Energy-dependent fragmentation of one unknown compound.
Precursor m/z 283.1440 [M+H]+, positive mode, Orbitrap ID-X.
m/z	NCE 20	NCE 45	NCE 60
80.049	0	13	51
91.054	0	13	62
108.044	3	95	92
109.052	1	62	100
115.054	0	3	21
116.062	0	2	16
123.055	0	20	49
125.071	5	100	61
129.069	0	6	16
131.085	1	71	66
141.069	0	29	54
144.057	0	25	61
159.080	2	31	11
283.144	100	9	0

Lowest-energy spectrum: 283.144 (C17H19N2O2+) on top. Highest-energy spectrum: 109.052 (C6H7NO+) on top.
Fragments: 159.080 C11H11O+; 144.057 C10H8O+; 141.069 C11H9+; 131.085 C10H11+; 129.069 C10H9+; 125.071 C6H9N2O+; 123.055 C6H7N2O+; 116.062 C9H8+
Formula: C17H18N2O2
Smiles: CC1(c2ccccc2)CC1C(=O)NCc1cncc(O)c1
